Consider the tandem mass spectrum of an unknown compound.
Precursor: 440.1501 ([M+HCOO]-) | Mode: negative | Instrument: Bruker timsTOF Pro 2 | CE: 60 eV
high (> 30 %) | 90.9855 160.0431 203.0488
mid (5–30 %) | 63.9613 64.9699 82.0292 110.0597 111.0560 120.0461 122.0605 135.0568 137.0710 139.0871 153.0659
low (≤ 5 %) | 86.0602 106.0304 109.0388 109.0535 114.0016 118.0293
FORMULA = C18H25N3O5S
SMILES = CC(C)Oc1ccc(CNC(=O)N2CC3(C2)C(C(N)=O)CCS3(=O)=O)cc1
